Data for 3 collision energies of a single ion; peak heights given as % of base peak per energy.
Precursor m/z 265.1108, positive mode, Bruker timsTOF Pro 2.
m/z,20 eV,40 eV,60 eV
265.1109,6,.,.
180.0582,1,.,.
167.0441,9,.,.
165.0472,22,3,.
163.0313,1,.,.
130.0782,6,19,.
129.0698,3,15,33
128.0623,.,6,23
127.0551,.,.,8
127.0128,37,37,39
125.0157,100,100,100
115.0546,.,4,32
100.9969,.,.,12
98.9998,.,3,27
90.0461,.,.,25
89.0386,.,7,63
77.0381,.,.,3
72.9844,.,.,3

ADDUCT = [M+H]+
FRAGMENTS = 165.0472 C10H10Cl+, 130.0782 C10H10+, 129.0698 C10H9+, 128.0623 C10H8+, 125.0157 C7H6Cl+, 115.0546 C9H7+, 90.0461 C7H6+, 89.0386 C7H5+
FORMULA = C14H17ClN2O
SMILES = O=C(NC1CC1)N1CC(Cc2ccccc2Cl)C1
